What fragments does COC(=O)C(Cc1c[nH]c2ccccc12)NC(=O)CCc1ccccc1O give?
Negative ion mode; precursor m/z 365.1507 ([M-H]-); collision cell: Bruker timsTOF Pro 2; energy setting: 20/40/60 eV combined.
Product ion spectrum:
93.0352=8%|98.0256=18%|110.0253=8%|116.0508=13%|119.0502=7%|133.0664=24%|144.0453=8%|160.0771=100%|204.0666=69%|216.0664=13%|236.0927=81%|365.1511=22%
Collision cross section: 185.8
